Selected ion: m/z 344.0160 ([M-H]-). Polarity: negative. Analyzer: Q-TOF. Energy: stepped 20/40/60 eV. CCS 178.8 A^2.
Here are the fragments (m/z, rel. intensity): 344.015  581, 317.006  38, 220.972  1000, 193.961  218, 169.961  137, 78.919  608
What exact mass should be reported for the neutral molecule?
345.0225
Formula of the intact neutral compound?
C14H12BrN5O
What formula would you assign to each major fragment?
220.972 C9H6BrN2-, 78.919 Br-
Structure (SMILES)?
Cn1cc(NC(=O)c2cnn(-c3ccc(Br)cc3)c2)cn1
